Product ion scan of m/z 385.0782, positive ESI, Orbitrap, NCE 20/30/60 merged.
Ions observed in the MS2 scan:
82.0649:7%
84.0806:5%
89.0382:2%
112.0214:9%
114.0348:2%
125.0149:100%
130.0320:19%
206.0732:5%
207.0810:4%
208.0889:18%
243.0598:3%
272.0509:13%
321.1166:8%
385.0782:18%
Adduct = [M+H]+
Neutral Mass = 384.0711
Fragments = 272.0509 C12H15ClNO2S+, 130.0320 C5H8NOS+, 125.0149 C7H6Cl+, 112.0214 C5H6NS+, 82.0649 C5H8N+
Formula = C17H18ClFN2O3S
Rdbe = 9
Groups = sulfonamide; benzene ring; pyridine; pyrrolidine; aryl fluoride; aryl chloride
Smiles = O=S(=O)(Cc1cccc(Cl)c1)N1CCC(COc2ccc(F)cn2)C1
